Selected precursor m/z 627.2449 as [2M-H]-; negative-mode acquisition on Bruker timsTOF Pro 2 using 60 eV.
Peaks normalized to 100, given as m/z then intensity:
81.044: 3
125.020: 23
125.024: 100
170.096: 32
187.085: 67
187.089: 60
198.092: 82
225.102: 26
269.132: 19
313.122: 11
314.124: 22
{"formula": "C17H18N2O4", "smiles": "Cc1cccc(C2C(=O)NCCN2Cc2occc2C(=O)O)c1", "name": "2-{[2-(3-methylphenyl)-3-oxopiperazin-1-yl]methyl}furan-3-carboxylic acid"}
